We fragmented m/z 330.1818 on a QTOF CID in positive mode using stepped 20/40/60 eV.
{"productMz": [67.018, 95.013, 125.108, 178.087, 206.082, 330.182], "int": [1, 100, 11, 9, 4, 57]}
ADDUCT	[M+H]+
FORMULA	C18H23N3O3
GROUPS	amide; piperidine; furan
SMILES	C1(c2noc(C3CCN(C(=O)c4ccoc4)CC3)n2)CCCCC1
